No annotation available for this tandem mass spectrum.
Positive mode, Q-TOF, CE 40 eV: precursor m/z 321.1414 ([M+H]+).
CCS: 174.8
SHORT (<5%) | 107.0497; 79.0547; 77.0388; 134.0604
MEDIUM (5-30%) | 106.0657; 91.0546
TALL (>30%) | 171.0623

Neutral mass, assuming [M+H]+: 321.1414 - 1.0073 = 320.1341 Da.
Note: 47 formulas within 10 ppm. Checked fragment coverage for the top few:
C10H18F2N8S -0.6 ppm, 100%
C12H16N8O3 -1.3 ppm, 100%
C17H18F2N2O2 +1.5 ppm, 100%
C14H19F3N2O3 -2.0 ppm, 100%
C12H19ClF2N6 +4.2 ppm, 100%
Although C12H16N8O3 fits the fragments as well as C17H18F2N2O2 does, the formula is C17H18F2N2O2 (+1.5 ppm, RDBE 9).
Peak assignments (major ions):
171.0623 C9H9F2O+, loss of C8H10N2O
91.0546 C7H7+, loss of C10H12F2N2O2; benzyl/tropylium
Putative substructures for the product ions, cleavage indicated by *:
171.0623 *Cc1cccc(OCC(F)F)c1
The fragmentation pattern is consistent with NC(=O)C(NCc1cccc(OCC(F)F)c1)c1ccccc1, formula C17H18F2N2O2.
